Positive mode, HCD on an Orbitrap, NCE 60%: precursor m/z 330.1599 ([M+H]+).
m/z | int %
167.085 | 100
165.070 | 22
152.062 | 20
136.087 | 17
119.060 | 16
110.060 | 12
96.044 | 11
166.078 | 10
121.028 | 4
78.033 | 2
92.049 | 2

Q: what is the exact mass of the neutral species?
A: 329.1528
Q: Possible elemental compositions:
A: C21H19N3O (-0.6 ppm), C16H19F4N3 (+3.4 ppm), C11H28N3O4PS (-3.6 ppm), C10H21F2N5O5 (+4.7 ppm); 22 CHNOPSFCl formulas within 5 ppm
Q: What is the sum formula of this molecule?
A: C21H19N3O
Q: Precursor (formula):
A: C21H20N3O+
Q: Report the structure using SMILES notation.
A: CC(=NNC(=O)C(c1ccccc1)c1ccccc1)c1ccccn1
Q: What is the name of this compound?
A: 2,2-diphenyl-N'-[1-(2-pyridinyl)ethylidene]acetohydrazide
